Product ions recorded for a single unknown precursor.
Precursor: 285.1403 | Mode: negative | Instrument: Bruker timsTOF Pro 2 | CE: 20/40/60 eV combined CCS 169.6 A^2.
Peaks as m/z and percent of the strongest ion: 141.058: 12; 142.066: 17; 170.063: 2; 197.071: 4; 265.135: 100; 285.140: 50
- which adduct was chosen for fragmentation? [M-H]-
- Molecular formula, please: C17H19FN2O
- What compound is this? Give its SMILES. O=C(c1ccc(-c2ccccc2)[nH]1)N1CCCC(CF)C1
